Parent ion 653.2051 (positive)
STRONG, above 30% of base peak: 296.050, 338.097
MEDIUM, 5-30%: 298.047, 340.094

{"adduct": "[2M+Na]+", "formula": "C13H21N3O2S2", "fragments": "296.050 C10H15N3NaO2S2+", "groups": "amide; thioether", "smiles": "N1(C(=O)CSc2nnc(OC(C)C)s2)CCCCCC1", "name": "1-(azepan-1-yl)-2-{[5-(propan-2-yloxy)-1,3,4-thiadiazol-2-yl]sulfanyl}ethan-1-one", "instrument": "Bruker timsTOF Pro 2", "collision_energy": "40 eV", "ccs": "248.2"}
